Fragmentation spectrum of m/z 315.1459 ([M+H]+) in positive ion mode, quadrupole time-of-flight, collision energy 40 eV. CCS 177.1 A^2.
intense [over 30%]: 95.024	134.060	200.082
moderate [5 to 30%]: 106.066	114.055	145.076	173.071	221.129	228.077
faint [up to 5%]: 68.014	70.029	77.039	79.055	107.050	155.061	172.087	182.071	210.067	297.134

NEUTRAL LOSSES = C4H9NO (morpholine) to 228.077
FORMULA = C16H18N4O3
SMILES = Cc1ccc(NC(=O)c2cnc[nH]2)cc1C(=O)N1CCOCC1
NAME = N-[4-methyl-3-(morpholine-4-carbonyl)phenyl]-1H-imidazole-5-carboxamide
